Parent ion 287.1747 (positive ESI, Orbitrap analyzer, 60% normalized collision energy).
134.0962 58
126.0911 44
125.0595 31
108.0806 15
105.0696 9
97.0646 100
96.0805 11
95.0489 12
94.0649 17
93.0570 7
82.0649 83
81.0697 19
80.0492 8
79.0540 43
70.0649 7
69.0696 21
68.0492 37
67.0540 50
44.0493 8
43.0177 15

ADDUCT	[M+H]+
CANDIDATE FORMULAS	C12H23ClN6 (+0.5 ppm), C17H22N2O2 (-2.5 ppm), C9H24ClFN6O (-3.5 ppm); 9 CHNOPSFCl formulas within 5 ppm
FORMULA	C17H22N2O2
RDBE	8
GROUPS	amide; secondary amine; benzene ring; pyrrolidine
SMILES	O=C(N1CCc2ccccc2C1)C12CNCC1CCOC2
